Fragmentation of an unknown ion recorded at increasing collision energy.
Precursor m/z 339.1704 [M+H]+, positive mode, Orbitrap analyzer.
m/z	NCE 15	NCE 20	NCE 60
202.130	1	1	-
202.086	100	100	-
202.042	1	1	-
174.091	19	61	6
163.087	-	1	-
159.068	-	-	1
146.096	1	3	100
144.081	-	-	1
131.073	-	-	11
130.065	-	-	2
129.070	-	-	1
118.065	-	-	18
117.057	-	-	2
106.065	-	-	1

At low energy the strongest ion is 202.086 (C12H12NO2+), but at high energy 146.096 (C10H12N+) outgrows it.
{"fragments": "202.086 C12H12NO2+, 174.091 C11H12NO+, 146.096 C10H12N+, 131.073 C9H9N+, 118.065 C8H8N+", "formula": "C20H22N2O3", "smiles": "O=C(CN1C(=O)CCCc2ccccc21)NCCOc1ccccc1"}
